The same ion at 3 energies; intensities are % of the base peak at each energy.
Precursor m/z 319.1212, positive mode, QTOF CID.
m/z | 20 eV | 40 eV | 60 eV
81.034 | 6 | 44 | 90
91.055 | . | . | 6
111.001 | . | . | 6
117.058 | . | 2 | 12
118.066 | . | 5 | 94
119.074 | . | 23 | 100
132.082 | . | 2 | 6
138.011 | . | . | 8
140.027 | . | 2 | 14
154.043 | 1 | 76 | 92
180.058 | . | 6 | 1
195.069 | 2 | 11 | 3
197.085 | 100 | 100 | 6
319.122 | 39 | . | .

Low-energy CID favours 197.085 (C10H14ClN2+), whereas high-energy CID favours 119.074 (C8H9N+).
adduct: [M+H]+
fragments: 197.085 C10H14ClN2+, 195.069 C10H12ClN2+, 154.043 C8H9ClN+, 140.027 C7H7ClN+, 119.074 C8H9N+, 118.066 C8H8N+, 117.058 C8H7N+, 81.034 C5H5O+
formula: C17H19ClN2O2
smiles: O=C(CCc1ccco1)N1CCN(c2ccc(Cl)cc2)CC1
name: 1-[4-(4-chlorophenyl)piperazin-1-yl]-3-(furan-2-yl)propan-1-one
